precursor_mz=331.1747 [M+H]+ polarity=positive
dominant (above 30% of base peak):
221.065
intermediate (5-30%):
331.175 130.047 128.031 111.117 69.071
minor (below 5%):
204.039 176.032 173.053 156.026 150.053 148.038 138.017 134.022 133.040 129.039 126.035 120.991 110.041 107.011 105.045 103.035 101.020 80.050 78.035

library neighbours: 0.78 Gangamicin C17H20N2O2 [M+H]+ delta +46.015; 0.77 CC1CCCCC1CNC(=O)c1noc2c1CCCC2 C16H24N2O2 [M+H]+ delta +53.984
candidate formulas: C11H27ClN4O5 (+1.3 ppm), C15H21F3N4O (+2.1 ppm), C16H30Cl2F2 (-5.6 ppm); 40 CHNOPSFCl formulas within 10 ppm
formula: C15H21F3N4O
fragments: 221.065 C7H8F3N4O+; 111.117 C8H15+; 69.071 C5H9+
smiles: C1CC1n1nnc(C(=O)NC2CCCCC2(C)C)c1C(F)(F)F
instrument: Bruker timsTOF Pro 2
collision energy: stepped 20/40/60 eV
ccs: 171.2
